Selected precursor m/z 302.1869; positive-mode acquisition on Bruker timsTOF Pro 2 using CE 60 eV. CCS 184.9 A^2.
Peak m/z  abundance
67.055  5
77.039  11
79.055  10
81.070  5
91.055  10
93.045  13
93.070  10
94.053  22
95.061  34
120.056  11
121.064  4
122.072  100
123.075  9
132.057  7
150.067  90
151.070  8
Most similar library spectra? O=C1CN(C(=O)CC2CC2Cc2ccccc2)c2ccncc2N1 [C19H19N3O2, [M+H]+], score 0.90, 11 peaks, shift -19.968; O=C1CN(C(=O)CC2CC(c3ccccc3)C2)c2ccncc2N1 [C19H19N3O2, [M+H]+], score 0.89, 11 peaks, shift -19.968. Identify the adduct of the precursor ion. [M+H]+. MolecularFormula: C17H23N3O2. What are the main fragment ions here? 150.067 C7H8N3O+; 122.072 C6H8N3+; 95.061 C5H7N2+. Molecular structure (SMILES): O=C1CN(C(=O)CCCC2CCCCC2)c2ccncc2N1.
